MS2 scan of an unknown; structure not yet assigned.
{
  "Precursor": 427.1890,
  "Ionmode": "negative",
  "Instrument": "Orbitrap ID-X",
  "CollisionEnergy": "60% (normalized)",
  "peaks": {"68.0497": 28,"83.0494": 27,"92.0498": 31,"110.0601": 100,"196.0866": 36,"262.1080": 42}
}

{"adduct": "[M-H]-", "formula": "C24H24N6O2", "groups": "amide, benzene ring, furan, pyrazole", "smiles": "Cc1ccc(CNC(=O)CCc2nnc3c4cc(-c5ccc(C)c(C)c5)nn4ccn23)o1"}
